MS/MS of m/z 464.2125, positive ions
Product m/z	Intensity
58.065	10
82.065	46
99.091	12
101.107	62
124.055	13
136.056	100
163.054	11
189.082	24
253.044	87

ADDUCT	[M+H]+
CANDIDATE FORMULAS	C22H30FN5O3S (-0.2 ppm), C20H33NO11 (-0.3 ppm), C33H25N3 (+0.8 ppm), C15H35FN5O6PS (+4.9 ppm); 86 CHNOPSFCl formulas within 5 ppm
FORMULA	C22H30FN5O3S
FRAGMENTS	253.044 C11H10FN2O2S+; 189.082 C11H10FN2+; 163.054 C5H11N2O2S+; 101.107 C5H13N2+; 99.091 C5H11N2+; 82.065 C5H8N+; 58.065 C3H8N+
GROUPS	amide, tertiary amine, sulfonamide, benzene ring, piperidine, piperazine, pyrazole
SMILES	Cc1nn(-c2ccc(F)cc2)c(C)c1S(=O)(=O)N1CCC(C(=O)N2CCN(C)CC2)CC1
NAME	1-(1-{[1-(4-FLUOROPHENYL)-3,5-DIMETHYL-1H-PYRAZOL-4-YL]SULFONYL}PIPERIDINE-4-CARBONYL)-4-METHYLPIPERAZINE
INSTRUMENT	Orbitrap ID-X
COLLISION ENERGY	NCE 60%
